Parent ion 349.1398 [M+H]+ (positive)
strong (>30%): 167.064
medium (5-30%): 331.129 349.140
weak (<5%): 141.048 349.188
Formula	C18H24N2OS2
Groups	thioether; benzene ring; pyrimidine
Smiles	Cc1cc(C)nc(SCC[S+]([O-])c2ccc(C(C)(C)C)cc2)n1
Instrument	Orbitrap ID-X
Collision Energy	NCE 20%
